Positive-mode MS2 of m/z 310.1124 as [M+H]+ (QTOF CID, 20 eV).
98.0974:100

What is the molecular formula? C15H17ClFN3O
Best-matching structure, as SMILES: CN(Cc1nc(Cc2cccc(Cl)c2F)no1)C1CCC1
